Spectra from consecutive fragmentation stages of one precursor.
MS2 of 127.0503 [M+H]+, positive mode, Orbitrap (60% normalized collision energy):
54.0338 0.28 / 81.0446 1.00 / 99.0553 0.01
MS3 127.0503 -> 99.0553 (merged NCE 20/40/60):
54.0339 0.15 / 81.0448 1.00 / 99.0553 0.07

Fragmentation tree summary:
C5H7N2O2+ -(CO)-> C4H7N2O+
Neutral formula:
C5H6N2O2
Superclass/class:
Imidazoles
Common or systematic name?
4-imidazoleacetate
Compound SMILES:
O=C(O)Cc1cnc[nH]1
Taxonomic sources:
Homo sapiens
